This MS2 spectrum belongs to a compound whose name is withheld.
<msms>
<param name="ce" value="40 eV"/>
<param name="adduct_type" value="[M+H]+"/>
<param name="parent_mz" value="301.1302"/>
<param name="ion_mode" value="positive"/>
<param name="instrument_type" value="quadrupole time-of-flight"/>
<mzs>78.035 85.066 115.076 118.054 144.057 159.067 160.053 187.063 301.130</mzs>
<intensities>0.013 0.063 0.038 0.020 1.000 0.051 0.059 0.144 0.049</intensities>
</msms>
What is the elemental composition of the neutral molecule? C15H16N4O3. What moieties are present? methoxy; pyridine; imidazole. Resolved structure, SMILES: COC1(c2nc(-c3cnc4ccccn34)no2)CCOCC1.
